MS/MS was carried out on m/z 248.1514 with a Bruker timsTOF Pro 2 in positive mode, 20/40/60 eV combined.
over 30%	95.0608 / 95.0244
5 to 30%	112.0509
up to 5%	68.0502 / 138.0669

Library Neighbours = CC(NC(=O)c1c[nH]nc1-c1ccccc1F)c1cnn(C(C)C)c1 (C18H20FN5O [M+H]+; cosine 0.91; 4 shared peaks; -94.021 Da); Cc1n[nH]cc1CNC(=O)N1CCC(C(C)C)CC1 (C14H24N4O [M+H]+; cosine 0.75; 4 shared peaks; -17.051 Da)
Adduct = [M+H]+
Formula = C12H17N5O
Fragments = 138.0669 C6H8N3O+; 112.0509 C4H6N3O+; 95.0608 C5H7N2+; 95.0244 C4H3N2O+
Smiles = CC(NC(=O)c1ccnn1C(C)C)c1cn[nH]c1
